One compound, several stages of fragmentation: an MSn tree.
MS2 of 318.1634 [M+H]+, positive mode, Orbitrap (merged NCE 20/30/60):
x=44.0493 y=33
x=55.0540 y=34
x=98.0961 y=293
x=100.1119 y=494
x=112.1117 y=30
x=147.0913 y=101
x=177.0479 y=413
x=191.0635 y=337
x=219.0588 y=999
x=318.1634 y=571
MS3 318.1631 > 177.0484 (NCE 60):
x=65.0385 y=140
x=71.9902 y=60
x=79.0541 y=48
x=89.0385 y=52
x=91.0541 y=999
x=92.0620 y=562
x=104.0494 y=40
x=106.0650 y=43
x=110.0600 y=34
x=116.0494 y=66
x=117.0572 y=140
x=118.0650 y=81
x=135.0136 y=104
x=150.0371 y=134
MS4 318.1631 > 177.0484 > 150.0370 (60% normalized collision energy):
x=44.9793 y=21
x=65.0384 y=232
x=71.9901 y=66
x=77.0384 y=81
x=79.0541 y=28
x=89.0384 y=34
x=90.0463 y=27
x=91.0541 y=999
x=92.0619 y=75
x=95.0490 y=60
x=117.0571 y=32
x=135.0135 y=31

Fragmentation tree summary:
C17H24N3OS+ -(C8H15NO)-> C9H9N2S+ -(CHN)-> C8H8NS+
Formula: C17H23N3OS
Smiles: Cc1cc2nc(SCC(=O)N3CCCCCC3)[nH]c2cc1C
